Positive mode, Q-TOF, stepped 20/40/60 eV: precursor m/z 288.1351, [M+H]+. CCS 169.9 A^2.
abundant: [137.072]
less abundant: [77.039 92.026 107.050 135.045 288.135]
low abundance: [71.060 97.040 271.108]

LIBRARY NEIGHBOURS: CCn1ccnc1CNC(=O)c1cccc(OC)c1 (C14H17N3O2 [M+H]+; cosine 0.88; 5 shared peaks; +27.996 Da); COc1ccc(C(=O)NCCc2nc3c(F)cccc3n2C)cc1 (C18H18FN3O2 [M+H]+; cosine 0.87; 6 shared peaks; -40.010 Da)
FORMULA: C15H17N3O3
GROUPS: amide, methoxy, benzene ring, pyrazole
SMILES: COc1cccc(C(=O)NCc2cc3n(n2)CCCO3)c1
NAME: 3-methoxy-N-({5H,6H,7H-pyrazolo[3,2-b][1,3]oxazin-2-yl}methyl)benzamide
